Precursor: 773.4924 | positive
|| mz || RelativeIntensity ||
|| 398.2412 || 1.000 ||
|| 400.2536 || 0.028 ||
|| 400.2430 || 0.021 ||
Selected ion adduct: [2M+Na]+. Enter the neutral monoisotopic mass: 375.2522. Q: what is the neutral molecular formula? C21H33N3O3. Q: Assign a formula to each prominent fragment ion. 398.2412 C21H33N3NaO3+. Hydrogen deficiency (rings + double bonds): 7. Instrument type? Bruker timsTOF Pro 2. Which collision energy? 40 eV. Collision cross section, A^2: 274.8.
